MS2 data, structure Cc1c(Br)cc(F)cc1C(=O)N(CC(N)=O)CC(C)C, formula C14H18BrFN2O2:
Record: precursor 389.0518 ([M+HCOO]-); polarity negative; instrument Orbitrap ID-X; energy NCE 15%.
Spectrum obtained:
strong (>30%): 44.9977
medium (5-30%): 155.0819 [C7H11N2O2-] 343.0458 [C14H17BrFN2O2-]
weak (<5%): 78.9184 [Br-] 300.0395 [C13H16BrFNO-]
